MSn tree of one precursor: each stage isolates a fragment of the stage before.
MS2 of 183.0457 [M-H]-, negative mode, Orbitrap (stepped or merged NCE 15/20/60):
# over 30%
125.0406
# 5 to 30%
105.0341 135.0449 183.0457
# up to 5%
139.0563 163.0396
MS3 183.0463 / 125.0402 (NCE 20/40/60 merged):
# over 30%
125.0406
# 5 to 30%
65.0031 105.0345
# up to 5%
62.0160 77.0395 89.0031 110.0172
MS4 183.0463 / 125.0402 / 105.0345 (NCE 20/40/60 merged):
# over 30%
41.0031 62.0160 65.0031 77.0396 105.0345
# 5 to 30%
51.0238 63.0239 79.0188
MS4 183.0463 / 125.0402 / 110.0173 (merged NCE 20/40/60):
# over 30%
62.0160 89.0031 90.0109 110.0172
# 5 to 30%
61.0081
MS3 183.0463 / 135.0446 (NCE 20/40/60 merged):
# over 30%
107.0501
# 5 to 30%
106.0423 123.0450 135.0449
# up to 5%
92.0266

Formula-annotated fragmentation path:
C9H8FO3-, minus C2H2O2 gives C7H6FO-, minus FH gives C7H5O-
C9H8FO3-, minus C2H2O2 gives C7H6FO-, minus CH3 gives C6H3FO-
C9H8FO3-, minus CHFO gives C8H7O2-
Anyone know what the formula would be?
C9H9FO3
Which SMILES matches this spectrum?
Cc1ccc(F)c(OCC(=O)O)c1
Molecule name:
2-(2-fluoro-5-methylphenoxy)acetic acid
